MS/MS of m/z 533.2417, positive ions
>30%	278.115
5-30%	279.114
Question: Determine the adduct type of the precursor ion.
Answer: [2M+Na]+
Question: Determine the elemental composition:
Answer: C16H17NO2
Question: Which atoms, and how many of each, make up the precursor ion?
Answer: C32H34N2NaO4+
Question: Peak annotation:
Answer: 278.115 C16H17NNaO2+
Question: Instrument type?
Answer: Bruker timsTOF Pro 2
Question: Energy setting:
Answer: 40 eV
Question: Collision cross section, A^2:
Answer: 231.3
